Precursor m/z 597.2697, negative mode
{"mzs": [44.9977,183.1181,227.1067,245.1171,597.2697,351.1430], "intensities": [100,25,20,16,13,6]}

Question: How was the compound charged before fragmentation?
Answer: [M+HCOO]-
Question: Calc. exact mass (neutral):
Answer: 552.2723
Question: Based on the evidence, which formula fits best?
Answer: C32H40O8
Question: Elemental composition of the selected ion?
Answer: C33H41O10-
Question: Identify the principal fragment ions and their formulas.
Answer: 245.1171 C15H17O3-; 227.1067 C15H15O2-; 44.9977 CHO2-
Question: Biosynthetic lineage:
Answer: Terpenoids > Sesquiterpenoids
Question: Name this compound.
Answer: Handelin
Question: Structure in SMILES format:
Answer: C=C1C(=O)OC2C1CCC(C)(O)C13C=CC(C)(C21)C1(C3)C(=O)OC2C3C(C)=CCC3C(C)(O)CC(OC(C)=O)C21
Question: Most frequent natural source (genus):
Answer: Chrysanthemum
Question: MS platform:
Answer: Orbitrap ID-X
Question: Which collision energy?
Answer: stepped or merged NCE 20/30/60
